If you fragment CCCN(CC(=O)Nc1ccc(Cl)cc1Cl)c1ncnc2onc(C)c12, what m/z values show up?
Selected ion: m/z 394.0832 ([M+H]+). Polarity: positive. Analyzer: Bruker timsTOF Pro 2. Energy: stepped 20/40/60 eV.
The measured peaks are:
394.085 <100> 162.067 <37> 163.063 <34> 363.042 <27> 205.109 <23> 173.988 <20> 176.082 <20> 233.104 <18> 293.025 <15> 167.014 <7> 177.080 <7> 258.056 <5> 136.052 <5> 107.025 <5>
